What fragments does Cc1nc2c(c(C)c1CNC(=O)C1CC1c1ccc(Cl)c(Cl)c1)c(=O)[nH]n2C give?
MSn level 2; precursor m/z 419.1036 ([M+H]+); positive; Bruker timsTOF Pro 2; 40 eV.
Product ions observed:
intense, > 30 % at m/z 190.098.
moderate, 5–30 % at m/z 175.075,178.098 [C9H12N3O+].
faint, ≤ 5 % at m/z 178.019,419.105 [C20H21Cl2N4O2+].
